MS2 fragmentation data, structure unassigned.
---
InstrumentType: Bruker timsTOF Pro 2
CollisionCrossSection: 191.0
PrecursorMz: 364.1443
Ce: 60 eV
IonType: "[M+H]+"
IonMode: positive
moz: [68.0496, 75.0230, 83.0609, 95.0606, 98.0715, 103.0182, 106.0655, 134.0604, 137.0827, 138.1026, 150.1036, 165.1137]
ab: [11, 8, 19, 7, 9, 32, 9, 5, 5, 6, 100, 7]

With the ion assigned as [M+H]+, the free molecule has mass 364.1443 - 1.0073 = 363.1370.
84 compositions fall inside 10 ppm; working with C16H21N5O3S (+1.4 ppm; RDBE 9).
Formulas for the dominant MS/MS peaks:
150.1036 C8H12N3+, loss of C8H10N2O3S
106.0655 C7H8N+, loss of C9H14N4O3S
103.0182 C7H3O+, loss of C9H19N5O2S
98.0715 C4H8N3+, loss of C12H14N2O3S
68.0496 C4H6N+, loss of C12H16N4O3S
Which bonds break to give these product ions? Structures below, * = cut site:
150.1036 *C1CCCn2nc(CC)nc21
103.0182 *C(=O)c1ccc(*)cc1
98.0715 *c1nc(CC)nn1*
The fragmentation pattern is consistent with CCc1nc2n(n1)CCCC2NS(=O)(=O)c1ccc(C(=O)NC)cc1, formula C16H21N5O3S.
